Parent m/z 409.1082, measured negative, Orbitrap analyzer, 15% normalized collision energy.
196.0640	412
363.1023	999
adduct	[M+HCOO]-
formula	C17H18ClFN4O2
fragments	363.1023 C17H17ClFN4O2-, 196.0640 C9H11ClN3-
neutral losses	CH2O2 (formic acid from the adduct) to 363.1023
groups	methoxy; urea; benzene ring; pyridine; piperazine; aryl fluoride; aryl chloride
smiles	COc1ccc(NC(=O)N2CCN(c3ccncc3Cl)CC2)cc1F
